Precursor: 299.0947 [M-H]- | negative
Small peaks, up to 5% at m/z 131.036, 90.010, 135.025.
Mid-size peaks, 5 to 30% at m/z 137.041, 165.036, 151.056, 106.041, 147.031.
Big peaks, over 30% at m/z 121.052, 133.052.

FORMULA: C15H13FN4O2
FRAGMENTS: 165.036 C9H6FO2-; 151.056 C9H8FO-; 147.031 C6H3N4O-; 137.041 C8H6FO-; 133.052 C6H5N4-; 131.036 C6H3N4-; 121.052 C5H5N4-; 106.041 C5H4N3-
SMILES: C(=O)(Nc1[nH]nc(C)c1C#N)C1COc2ccc(F)cc2C1
INSTRUMENT: Bruker timsTOF Pro 2
COLLISION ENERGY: 40 eV
CCS: 169.3
